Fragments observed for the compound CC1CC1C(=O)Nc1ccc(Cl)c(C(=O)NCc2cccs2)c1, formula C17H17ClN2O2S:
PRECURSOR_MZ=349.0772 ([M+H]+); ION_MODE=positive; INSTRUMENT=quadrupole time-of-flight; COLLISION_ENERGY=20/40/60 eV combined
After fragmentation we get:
m/z 83.049=5 C5H7O+, 97.011=100 C5H5S+, 126.011=4 C6H5ClN+, 154.006=4 C7H5ClNO+, 179.985=3 C8H3ClNO2+, 208.053=2 C11H11ClNO+, 236.048=84 C12H11ClNO2+
Collision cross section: 185.3
